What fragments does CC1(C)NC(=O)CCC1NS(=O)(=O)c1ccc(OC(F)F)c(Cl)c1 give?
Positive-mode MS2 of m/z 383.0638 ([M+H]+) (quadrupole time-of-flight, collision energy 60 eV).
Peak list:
81.0706; I=12
82.0658; I=15
84.0812; I=29
98.0967; I=13
108.9844; I=27
110.0604; I=42
128.9905; I=100
156.9965; I=24
CCS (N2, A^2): 186.8
